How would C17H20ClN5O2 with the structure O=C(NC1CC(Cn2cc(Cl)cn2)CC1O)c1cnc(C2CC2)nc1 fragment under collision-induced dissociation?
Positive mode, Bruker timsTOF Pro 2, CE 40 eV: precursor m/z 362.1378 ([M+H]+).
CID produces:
+ [0-5%]	93.046 [C5H5N2+] 97.066 [C6H9O+] 115.006 [C4H4ClN2+]
++ [5-30%]	77.039 [C6H5+] 92.050 [C6H6N+] 103.006 [C3H4ClN2+] 164.082 [C8H10N3O+] 175.087 [C10H11N2O+]
+++ [30-100%]	79.055 [C6H7+] 119.061 [C7H7N2+] 147.056 [C8H7N2O+]
CCS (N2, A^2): 192.7
